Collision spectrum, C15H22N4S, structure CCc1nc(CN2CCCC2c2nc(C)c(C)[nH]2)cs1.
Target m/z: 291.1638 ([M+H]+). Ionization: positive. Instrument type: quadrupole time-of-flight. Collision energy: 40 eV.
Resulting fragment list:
(70.9954, 0.08) (97.0764, 0.08) (126.0377, 1.00) (137.1079, 0.06)
(149.1078, 0.05) (195.0958, 0.18)
CCS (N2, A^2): 167.3
